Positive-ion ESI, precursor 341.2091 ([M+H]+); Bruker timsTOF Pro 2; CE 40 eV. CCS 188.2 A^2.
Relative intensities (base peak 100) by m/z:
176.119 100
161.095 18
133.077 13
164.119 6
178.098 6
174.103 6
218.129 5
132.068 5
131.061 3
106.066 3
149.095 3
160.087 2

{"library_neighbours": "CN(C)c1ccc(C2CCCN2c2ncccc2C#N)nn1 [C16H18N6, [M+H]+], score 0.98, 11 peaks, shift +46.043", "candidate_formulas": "C10H26ClFN10 (+1.1 ppm), C18H24N6O (+2.0 ppm), C17H28N2O5 (+5.9 ppm), C15H34ClN2O2P (-8.3 ppm), C17H31F3OS (-8.7 ppm); 34 CHNOPSFCl formulas within 10 ppm", "formula": "C18H24N6O", "fragments": "218.129 C12H16N3O+, 178.098 C9H12N3O+, 176.119 C10H14N3+, 174.103 C10H12N3+, 164.119 C9H14N3+, 133.077 C8H9N2+, 132.068 C8H8N2+, 131.061 C8H7N2+", "smiles": "CCNC(=O)c1ccc(N2CCCC2c2ccc(N(C)C)nn2)nc1"}
